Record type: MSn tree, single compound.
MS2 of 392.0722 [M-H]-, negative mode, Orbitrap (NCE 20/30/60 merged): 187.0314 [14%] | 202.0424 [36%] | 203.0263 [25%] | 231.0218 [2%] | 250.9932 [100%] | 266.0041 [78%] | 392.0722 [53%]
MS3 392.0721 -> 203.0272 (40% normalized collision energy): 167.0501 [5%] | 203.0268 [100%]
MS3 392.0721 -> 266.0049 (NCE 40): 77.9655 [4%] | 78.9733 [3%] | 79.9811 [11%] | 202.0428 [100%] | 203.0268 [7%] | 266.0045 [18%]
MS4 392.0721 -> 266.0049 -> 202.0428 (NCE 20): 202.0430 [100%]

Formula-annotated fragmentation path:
C19H19ClNO4S- -(C7H10O2)-> C12H9ClNO2S-
formula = C19H20ClNO4S
smiles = c1cc(S(=O)(=O)NC2(C(=O)O)CCCCC2)ccc1-c1ccc(Cl)cc1
